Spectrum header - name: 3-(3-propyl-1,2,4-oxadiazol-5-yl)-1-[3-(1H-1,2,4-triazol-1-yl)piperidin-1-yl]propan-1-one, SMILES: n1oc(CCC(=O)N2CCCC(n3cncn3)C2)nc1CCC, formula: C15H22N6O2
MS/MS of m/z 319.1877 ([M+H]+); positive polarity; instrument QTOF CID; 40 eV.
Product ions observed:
tall (>30%) | 84.0818 85.0772 139.0874 125.0354
medium (5-30%) | 167.0827 138.0920 86.0606 111.0556 97.0769 166.0869 100.0400 96.0820
short (<5%) | 124.0758
Collision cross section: 169.4
